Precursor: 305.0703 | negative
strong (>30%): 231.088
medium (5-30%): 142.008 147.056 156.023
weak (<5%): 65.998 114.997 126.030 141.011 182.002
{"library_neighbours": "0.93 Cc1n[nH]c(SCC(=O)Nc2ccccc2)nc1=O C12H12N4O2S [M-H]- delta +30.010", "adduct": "[M-H]-", "candidate_formulas": "C10H12F2N4O5 (0.0 ppm), C13H17ClF2N2S (+2.2 ppm), C12H19Cl2F3O (+3.5 ppm), C13H14N4O3S (-3.5 ppm); 32 CHNOPSFCl formulas within 5 ppm", "formula": "C13H14N4O3S", "fragments": "156.023 C5H6N3OS-, 142.008 C4H4N3OS-", "smiles": "COc1cccc(NC(=O)CSc2nc(=O)cc(N)[nH]2)c1", "instrument": "Orbitrap ID-X", "collision_energy": "NCE 30%"}
